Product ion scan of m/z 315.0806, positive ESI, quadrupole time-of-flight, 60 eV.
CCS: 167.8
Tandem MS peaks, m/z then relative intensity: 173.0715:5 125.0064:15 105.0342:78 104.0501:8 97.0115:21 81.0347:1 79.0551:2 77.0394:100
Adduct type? [M+H]+
Exact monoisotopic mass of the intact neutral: 314.0725
Formula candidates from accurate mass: C11H9F3N6O2 (-1.9 ppm), C16H14N2O3S (+2.6 ppm), C19H10F4 (+4.6 ppm), C12H20ClFO4S (-6.9 ppm), C9H16F5O4P (+8.6 ppm); 68 CHNOPSFCl formulas within 10 ppm
Give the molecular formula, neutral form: C16H14N2O3S
Major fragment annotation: 125.0064 C6H5OS+; 97.0115 C5H5S+; 77.0394 C6H5+
What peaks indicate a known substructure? 77.0394 = phenyl
Can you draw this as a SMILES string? CC(c1noc(-c2ccccc2)n1)S(=O)(=O)c1ccccc1
